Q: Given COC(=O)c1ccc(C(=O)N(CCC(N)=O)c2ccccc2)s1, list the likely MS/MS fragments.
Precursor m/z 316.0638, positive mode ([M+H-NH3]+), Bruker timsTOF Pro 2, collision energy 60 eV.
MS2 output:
75.023[0.063] C6H3+, 97.982[0.271] C4H2OS+, 103.019[0.126] C7H3O+, 110.990[0.167] C5H3OS+, 113.006[0.065] C5H5OS+, 141.001[0.161] C6H5O2S+, 168.996[1.000] C7H5O3S+, 170.992[0.057]
CCS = 167.5
